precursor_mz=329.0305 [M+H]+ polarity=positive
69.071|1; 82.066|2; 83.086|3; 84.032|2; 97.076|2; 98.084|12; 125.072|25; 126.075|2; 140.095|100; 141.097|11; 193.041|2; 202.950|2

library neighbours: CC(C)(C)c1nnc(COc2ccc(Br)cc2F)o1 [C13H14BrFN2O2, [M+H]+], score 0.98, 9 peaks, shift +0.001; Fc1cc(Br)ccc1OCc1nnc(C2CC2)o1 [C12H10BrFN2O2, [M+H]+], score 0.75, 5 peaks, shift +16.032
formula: C13H14BrFN2O2
rdbe: 7
smiles: CC(C)(C)c1nnc(COc2ccc(F)cc2Br)o1
instrument: Bruker timsTOF Pro 2
collision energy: 40 eV
ccs: 166.6
